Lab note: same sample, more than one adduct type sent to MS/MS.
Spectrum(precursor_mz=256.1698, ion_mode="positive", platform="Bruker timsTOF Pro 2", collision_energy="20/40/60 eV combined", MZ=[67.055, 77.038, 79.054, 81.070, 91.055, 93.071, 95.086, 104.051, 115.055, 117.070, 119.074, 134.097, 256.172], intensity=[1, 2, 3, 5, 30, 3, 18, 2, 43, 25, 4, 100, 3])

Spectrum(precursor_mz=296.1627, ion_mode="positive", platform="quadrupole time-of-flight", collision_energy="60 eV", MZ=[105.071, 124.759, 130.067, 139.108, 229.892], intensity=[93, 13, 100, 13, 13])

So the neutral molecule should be 273.1731 from 256.1698 as [M+H-H2O]+; 273.1735 from 296.1627 as [M+Na]+.
Question: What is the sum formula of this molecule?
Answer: C17H23NO2
Question: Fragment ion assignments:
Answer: from the [M+H-H2O]+ precursor, 134.097 C9H12N+; 117.070 C9H9+; 115.055 C9H7+; 95.086 C7H11+; 91.055 C7H7+
Question: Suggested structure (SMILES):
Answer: O=C(CC1(O)CCCCC1)NC1(c2ccccc2)CC1
